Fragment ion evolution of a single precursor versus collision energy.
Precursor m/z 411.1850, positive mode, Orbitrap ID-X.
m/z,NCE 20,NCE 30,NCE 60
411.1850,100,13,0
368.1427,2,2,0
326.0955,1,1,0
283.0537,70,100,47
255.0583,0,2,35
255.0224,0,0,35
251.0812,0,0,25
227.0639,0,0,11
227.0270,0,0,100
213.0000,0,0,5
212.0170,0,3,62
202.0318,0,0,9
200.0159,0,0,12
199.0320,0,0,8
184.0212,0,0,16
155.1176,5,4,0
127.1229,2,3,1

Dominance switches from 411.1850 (C22H27N4O2S+) to 227.0270 (C12H7N2OS+) across the collision energy range.
Q: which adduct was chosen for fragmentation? [M+H]+
What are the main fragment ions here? 283.0537 C15H11N2O2S+; 255.0583 C14H11N2OS+; 255.0224 C13H7N2O2S+; 251.0812 C15H11N2O2+; 227.0639 C13H11N2S+; 227.0270 C12H7N2OS+; 212.0170 C12H6NOS+; 200.0159 C11H6NOS+
Write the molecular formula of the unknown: C22H26N4O2S
Please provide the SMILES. CCCN1CCN(C(=O)c2ccc3c(c2)Sc2ncccc2C(=O)N3CC)CC1
